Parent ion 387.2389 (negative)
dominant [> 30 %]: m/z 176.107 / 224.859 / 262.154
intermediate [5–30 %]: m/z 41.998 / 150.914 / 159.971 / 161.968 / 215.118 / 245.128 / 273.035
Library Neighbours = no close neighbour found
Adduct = [M-H]-
Formula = C21H32N4O3
Fragments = 262.154 C14H20N3O2-; 245.128 C14H17N2O2-; 215.118 C13H15N2O-
Smiles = CC(C)(C)C(=O)Nc1ccc(C(=O)NCCNC(=O)NC2CCCCC2)cc1
Instrument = Orbitrap ID-X
Collision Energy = NCE 60
